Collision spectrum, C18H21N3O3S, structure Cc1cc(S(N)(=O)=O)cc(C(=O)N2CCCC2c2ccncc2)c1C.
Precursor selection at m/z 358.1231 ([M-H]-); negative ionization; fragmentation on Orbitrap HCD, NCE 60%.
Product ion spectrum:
                mz relative abundance                Ion
--------------------------------------------------------
           61.9701              0.195               NOS-
           63.9619              0.101               O2S-
           77.9650              0.035              NO2S-
           78.9728              0.117             HNO2S-
           79.9806              1.000            H2NO2S-
          118.0658              0.035             C8H8N-
          145.0402              0.047           C8H5N2O-
          183.0353              0.091          C8H9NO2S-
          184.0432              0.061         C8H10NO2S-
          187.0870              0.067
          251.0490              0.034       C11H11N2O3S-
          314.0601              0.035       C15H12N3O3S-
